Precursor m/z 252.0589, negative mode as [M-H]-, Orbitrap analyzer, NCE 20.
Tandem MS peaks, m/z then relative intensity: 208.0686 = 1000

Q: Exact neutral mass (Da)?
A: 253.0663
Q: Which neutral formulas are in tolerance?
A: C11H9F2N3O2 (-0.4 ppm), C6H15N5O2S2 (-2.1 ppm), C12H13FNO2P (-2.4 ppm), C13H13ClFNO (-3.1 ppm), C7H16N3O3PS (+4.7 ppm); 11 CHNOPSFCl formulas within 5 ppm
Q: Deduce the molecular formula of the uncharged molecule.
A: C11H9F2N3O2
Q: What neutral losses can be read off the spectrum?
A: CO2 (carbon dioxide) to 208.0686
Q: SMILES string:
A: c1(C(=O)O)cc2nc(C3CC3)cc(C(F)F)n2n1
